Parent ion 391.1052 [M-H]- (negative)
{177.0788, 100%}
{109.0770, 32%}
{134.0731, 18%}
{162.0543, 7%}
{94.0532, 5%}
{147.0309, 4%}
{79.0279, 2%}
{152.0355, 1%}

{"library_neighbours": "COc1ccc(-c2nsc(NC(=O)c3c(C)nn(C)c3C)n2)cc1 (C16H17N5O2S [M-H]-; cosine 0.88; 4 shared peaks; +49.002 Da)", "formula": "C18H18F2N4O2S", "fragments": "109.0770 C6H9N2-, 94.0532 C5H6N2-", "groups": "amide; benzene ring; pyrazole; thiazole", "smiles": "CCc1nn(C)cc1C(=O)Nc1nc(-c2ccc(OC(F)F)cc2)c(C)s1", "name": "N-{4-[4-(difluoromethoxy)phenyl]-5-methyl-1,3-thiazol-2-yl}-3-ethyl-1-methyl-1H-pyrazole-4-carboxamide", "instrument": "Bruker timsTOF Pro 2", "collision_energy": "60 eV", "ccs": "201.9"}
